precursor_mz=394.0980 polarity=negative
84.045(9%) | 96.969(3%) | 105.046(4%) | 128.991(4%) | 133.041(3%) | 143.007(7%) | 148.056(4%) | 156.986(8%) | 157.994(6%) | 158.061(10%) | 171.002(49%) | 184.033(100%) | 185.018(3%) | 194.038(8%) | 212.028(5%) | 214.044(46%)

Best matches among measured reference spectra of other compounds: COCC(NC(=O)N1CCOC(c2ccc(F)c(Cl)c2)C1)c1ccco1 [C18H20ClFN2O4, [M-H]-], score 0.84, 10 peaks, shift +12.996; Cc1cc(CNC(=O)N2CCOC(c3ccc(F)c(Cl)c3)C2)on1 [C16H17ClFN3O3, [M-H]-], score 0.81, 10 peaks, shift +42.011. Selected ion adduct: [M+HCOO]-. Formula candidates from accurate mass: C17H17ClFN3O2 (+1.3 ppm), C15H13F2N5O3 (+3.3 ppm), C9H22Cl2FN7S (-5.9 ppm); 83 CHNOPSFCl formulas within 10 ppm. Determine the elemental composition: C17H17ClFN3O2. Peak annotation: 214.044 C10H10ClFNO-; 184.033 C9H8ClFN-; 171.002 C8H5ClFO-; 158.061 C10H8NO-; 84.045 C4H6NO-. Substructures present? urea; benzene ring; pyridine; morpholine; aryl fluoride; aryl chloride. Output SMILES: c1ccc(CNC(=O)N2CCOC(c3ccc(F)c(Cl)c3)C2)cn1. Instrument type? Bruker timsTOF Pro 2. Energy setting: 40 eV. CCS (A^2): 191.5.
